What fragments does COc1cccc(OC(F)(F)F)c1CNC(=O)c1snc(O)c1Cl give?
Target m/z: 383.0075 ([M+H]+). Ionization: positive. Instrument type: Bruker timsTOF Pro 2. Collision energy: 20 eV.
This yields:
161.9414	11.4 = C4HClNO2S+;
190.9679	12.1 = C5H4ClN2O2S+;
205.0474	100.0 = C9H8F3O2+
